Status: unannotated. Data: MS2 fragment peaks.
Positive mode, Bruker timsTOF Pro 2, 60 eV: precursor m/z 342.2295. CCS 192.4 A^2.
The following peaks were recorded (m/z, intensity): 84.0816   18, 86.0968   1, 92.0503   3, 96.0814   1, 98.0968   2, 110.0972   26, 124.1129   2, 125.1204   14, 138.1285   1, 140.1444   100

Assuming [M+H]+, what neutral mass results? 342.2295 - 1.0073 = 341.2222 Da.
18 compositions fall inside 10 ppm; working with C19H27N5O (+1.9 ppm; RDBE 9).
Explaining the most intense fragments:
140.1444 C9H18N+, loss of C10H10N4O
125.1204 C8H15N+, loss of C11H13N4O
110.0972 C7H12N+, loss of C12H16N4O
92.0503 C6H6N+, loss of C13H22N4O
84.0816 C5H10N+, loss of C14H18N4O; tetrahydropyridinium (piperidine type)
Fragment-to-structure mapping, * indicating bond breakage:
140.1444 *C(C(C)C)N1CCCCC1
92.0503 *Cc1ccccn1
84.0816 *N1CCCCC1
The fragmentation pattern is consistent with CC(C)C(C(=O)Nc1cnn(Cc2ccccn2)c1)N1CCCCC1, formula C19H27N5O.
